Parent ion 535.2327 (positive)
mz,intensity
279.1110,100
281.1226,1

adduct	[2M+Na]+
neutral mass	256.1212
formula	C15H16N2O2
fragments	279.1110 C15H16N2NaO2+
rdbe	9
instrument	Bruker timsTOF Pro 2
collision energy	20/40/60 eV combined
ccs	240.7
